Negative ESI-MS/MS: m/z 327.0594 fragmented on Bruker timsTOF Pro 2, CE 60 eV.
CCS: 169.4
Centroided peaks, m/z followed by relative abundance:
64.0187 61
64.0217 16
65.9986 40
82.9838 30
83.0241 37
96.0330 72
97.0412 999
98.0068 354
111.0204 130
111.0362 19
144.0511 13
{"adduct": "[M-H]-", "formula": "C12H16N4O3S2", "smiles": "Cc1cnc(C(NS(=O)(=O)c2c(N)noc2C)C2CC2)s1"}
